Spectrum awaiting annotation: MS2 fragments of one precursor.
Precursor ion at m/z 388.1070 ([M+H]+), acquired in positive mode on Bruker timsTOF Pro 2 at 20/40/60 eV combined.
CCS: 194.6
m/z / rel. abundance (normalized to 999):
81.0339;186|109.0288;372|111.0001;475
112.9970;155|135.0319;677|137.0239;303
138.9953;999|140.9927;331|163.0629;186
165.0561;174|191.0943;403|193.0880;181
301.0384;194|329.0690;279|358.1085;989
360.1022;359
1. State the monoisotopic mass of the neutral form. 387.0986
2. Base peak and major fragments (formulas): 138.9953 C7H4ClO+, 111.0001 C6H4Cl+
3. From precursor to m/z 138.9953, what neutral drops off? C12H15N3O3
4. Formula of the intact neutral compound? C19H18ClN3O4
5. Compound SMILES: CCOc1ccc(-c2nonc2NC(=O)c2ccc(Cl)cc2)cc1OCC
